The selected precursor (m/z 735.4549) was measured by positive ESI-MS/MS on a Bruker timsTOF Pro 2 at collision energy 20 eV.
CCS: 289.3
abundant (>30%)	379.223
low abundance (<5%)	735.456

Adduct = [2M+Na]+
Neutral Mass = 356.2325
Formula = C19H28N6O
Fragments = 379.223 C19H28N6NaO+
